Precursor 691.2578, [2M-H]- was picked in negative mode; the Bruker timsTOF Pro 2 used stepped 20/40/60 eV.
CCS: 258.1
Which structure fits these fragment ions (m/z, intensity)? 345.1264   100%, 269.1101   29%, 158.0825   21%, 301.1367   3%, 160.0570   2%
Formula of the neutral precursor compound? C18H19FN2O4
Structure, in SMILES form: COCC1(C(=O)O)CCN(C(=O)c2c[nH]cc2-c2ccc(F)cc2)C1
